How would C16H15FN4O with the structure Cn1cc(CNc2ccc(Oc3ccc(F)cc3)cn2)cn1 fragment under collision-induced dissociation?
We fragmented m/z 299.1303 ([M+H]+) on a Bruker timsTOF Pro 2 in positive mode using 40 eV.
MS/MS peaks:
| n | Ion m/z | rel_int | annotation |
| ----- | ----- | ----- | ----- |
| 1 | 217.078 | 999 | C12H10FN2O+ |
| 2 | 190.066 | 30 | C11H9FNO+ |
| 3 | 188.051 | 185 | C11H7FNO+ |
| 4 | 160.056 | 35 | C10H7FN+ |
| 5 | 133.045 | 168 |  |
| 6 | 106.053 | 78 | C6H6N2+ |
| 7 | 95.061 | 522 | C5H7N2+ |
| 8 | 83.061 | 29 | C4H7N2+ |
